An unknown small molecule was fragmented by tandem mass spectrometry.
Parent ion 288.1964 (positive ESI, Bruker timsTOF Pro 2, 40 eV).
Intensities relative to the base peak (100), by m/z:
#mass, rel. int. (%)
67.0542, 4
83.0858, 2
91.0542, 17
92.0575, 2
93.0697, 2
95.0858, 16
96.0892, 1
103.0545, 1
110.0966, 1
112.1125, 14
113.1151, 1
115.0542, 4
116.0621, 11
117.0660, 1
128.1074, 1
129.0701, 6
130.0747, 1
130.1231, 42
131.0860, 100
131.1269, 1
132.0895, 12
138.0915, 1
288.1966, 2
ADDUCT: [M+H]+
FORMULA: C18H25NO2
SMILES: C(C(=O)N1CCC(CO)CC1C)c1cccc(C2CC2)c1
NAME: 2-(3-cyclopropylphenyl)-1-[(2S,4S)-4-(hydroxymethyl)-2-methylpiperidin-1-yl]ethan-1-one
